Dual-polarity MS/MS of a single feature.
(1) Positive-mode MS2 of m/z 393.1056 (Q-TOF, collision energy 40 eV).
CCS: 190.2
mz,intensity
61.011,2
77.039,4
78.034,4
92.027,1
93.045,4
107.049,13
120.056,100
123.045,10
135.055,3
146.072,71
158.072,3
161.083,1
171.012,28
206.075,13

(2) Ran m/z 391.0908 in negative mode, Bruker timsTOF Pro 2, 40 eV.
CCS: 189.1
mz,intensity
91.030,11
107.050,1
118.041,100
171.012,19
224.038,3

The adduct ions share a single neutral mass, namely 392.0983 from 393.1056 as [M+H]+, 392.0981 from 391.0908 as [M-H]-.
formula	C17H20N4O3S2
fragments	from the [M+H]+ precursor, 206.075 C10H12N3S+; 171.012 C7H7O3S+; 146.072 C8H8N3+; 120.056 C6H6N3+; 107.049 C7H7O+
name	4-methoxy-N-[3-(methylsulfanyl)-1-{[1,2,4]triazolo[4,3-a]pyridin-3-yl}propyl]benzene-1-sulfonamide
smiles	COc1ccc(S(=O)(=O)NC(CCSC)c2nnc3ccccn23)cc1
